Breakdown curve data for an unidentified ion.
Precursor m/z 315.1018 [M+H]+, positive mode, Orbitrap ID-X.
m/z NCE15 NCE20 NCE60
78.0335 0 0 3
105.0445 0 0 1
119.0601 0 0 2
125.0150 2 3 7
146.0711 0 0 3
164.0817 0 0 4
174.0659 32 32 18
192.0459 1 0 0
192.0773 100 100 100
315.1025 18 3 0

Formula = C16H15ClN4O
Smiles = Cc1cc(C)n2ncc(C(=O)NCc3ccc(Cl)cc3)c2n1
